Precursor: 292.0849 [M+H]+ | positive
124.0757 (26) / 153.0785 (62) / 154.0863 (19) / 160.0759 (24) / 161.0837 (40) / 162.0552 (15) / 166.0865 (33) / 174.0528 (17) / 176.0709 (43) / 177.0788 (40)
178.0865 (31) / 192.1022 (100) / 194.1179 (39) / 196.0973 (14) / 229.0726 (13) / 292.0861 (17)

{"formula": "C11H17NO6S", "fragments": "192.1022 C11H14NO2+, 177.0788 C10H11NO2+, 176.0709 C10H10NO2+, 161.0837 C10H11NO+, 153.0785 C8H11NO2+", "rdbe": "4", "smiles": "COc1cc(NCC(O)CS(=O)(=O)O)cc(OC)c1", "instrument": "Orbitrap ID-X", "collision_energy": "NCE 45"}
